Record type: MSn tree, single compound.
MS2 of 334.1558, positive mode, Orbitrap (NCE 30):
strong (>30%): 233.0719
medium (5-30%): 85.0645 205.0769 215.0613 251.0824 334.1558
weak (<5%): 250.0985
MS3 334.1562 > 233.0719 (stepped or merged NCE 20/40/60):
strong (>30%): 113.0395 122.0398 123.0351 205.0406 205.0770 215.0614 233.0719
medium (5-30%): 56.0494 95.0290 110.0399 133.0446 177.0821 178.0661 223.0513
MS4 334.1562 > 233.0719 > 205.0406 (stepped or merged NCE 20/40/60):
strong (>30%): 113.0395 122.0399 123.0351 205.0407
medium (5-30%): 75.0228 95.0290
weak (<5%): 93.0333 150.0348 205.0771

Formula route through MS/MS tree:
C17H21FN3O3+ -(C5H11NO)-> C12H10FN2O2+ -(C2H4)-> C10H6FN2O2+
Q: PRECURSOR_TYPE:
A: [M+H]+
Q: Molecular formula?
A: C17H20FN3O3
Q: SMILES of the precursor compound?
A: CCOc1cn(-c2ccc(F)cc2)nc1C(=O)NCC1CCCO1
